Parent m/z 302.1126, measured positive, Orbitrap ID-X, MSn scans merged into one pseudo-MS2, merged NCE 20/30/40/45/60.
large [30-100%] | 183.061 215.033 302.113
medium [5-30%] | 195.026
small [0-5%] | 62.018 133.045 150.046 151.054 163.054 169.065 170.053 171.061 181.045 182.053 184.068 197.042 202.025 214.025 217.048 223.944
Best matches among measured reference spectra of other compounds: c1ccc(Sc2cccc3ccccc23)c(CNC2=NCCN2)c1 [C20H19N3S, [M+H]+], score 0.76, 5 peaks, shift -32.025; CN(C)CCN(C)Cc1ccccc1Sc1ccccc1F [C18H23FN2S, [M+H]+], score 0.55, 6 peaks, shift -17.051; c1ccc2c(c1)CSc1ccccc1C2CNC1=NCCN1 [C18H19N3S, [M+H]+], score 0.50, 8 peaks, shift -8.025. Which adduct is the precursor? [M+H]+. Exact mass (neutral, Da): 301.1049. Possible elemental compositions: C9H16N7O3P (+0.3 ppm), C16H16FN3S (+1.4 ppm), C15H15N3O4 (-3.1 ppm); 17 CHNOPSFCl formulas within 5 ppm. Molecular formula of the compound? C16H16FN3S. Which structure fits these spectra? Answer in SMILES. c1ccc(CNC2=NCCN2)c(Sc2ccc(F)cc2)c1.
